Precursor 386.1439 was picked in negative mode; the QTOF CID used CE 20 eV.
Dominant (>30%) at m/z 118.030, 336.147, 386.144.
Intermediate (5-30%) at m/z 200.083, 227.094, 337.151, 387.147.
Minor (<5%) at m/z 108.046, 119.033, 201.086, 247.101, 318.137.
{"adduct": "[M-H]-", "formula": "C19H19F2N5O2", "fragments": "336.147 C18H18N5O2-, 200.083 C11H10N3O-, 118.030 C7H4NO-", "groups": "amide, tertiary amine, nitrile, benzene ring, pyridine, piperazine", "smiles": "N(C(=O)CN1CCN(c2cc(C#N)ccn2)CC1)c1ccccc1OC(F)F", "name": "2-[4-(4-cyanopyridin-2-yl)piperazin-1-yl]-N-[2-(difluoromethoxy)phenyl]acetamide"}
